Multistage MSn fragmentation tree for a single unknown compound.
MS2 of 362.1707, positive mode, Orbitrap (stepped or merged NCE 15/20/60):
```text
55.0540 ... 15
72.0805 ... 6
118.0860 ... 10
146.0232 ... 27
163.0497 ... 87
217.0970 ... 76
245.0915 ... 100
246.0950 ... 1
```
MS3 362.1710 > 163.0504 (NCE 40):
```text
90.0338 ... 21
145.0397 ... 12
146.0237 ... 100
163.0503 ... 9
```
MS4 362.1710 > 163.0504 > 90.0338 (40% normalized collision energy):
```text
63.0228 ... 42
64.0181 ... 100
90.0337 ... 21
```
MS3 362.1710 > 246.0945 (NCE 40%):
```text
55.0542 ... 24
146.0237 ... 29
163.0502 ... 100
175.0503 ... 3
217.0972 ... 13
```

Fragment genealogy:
C18H24N3O5+ -(C10H17NO3)-> C8H7N2O2+ -(C2H3NO2)-> C6H4N+
adduct	[M+H]+
formula	C18H23N3O5
class	Organic acids and derivatives > Carboxylic acids and derivatives
smiles	CC(C)C(NC(=O)C(C(C)C)n1c(=O)[nH]c2ccccc2c1=O)C(=O)O
name	(S)-2-((S)-2-(2,4-dioxo-1,2-dihydroquinazolin-3(4H)-yl)-3-methylbutanamido)-3-methylbutanoic acid
